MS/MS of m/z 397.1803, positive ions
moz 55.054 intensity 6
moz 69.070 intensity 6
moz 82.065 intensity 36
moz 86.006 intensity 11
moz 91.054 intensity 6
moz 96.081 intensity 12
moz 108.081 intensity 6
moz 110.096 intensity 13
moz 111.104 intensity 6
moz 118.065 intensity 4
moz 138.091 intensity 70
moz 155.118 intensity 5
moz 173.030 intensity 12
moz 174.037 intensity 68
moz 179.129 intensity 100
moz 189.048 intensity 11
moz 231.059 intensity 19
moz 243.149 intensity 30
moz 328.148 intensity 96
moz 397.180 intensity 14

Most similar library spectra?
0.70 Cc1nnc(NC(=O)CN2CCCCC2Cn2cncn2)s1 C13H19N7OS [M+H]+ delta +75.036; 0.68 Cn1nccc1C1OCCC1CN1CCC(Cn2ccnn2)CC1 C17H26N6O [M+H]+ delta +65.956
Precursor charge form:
[M+H]+
Theoretical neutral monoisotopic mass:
396.1732
Determine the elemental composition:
C20H24N6OS
Product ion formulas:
328.148 C18H22N3OS+, 179.129 C9H15N4+, 174.037 C10H8NS+, 138.091 C8H12NO+, 82.065 C5H8N+
Tentative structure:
O=C(CN1CCC(Cn2ccnn2)CC1)NC(c1ccccc1)c1nccs1
Which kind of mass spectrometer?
Orbitrap ID-X
Which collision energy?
NCE 15/20/30/60 merged
